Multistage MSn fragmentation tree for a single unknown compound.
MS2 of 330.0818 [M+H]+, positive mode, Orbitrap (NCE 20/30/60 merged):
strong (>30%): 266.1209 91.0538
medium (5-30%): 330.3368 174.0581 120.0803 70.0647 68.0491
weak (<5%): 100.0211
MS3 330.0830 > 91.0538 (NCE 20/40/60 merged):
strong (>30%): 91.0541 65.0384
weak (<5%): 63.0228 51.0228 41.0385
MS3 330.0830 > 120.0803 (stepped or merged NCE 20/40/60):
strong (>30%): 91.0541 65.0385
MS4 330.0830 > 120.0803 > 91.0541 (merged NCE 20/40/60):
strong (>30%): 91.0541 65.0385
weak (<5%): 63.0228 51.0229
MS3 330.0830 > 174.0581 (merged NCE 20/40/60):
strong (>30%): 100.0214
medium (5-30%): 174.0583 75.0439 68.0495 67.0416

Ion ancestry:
C14H20NO4S2+ -(C7H13NO4S2)-> C7H7+
C14H20NO4S2+ -(C7H8O2S)-> C7H12NO2S+
{"formula": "C14H19NO4S2", "smiles": "COC(=O)CSC1CCN(S(=O)(=O)Cc2ccccc2)C1"}
